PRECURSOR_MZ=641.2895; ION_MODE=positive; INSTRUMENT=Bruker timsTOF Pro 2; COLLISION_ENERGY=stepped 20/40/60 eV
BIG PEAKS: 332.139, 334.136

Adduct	[2M+Na]+
Neutral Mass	309.1496
Formula	C17H24ClNO2
Rdbe	6
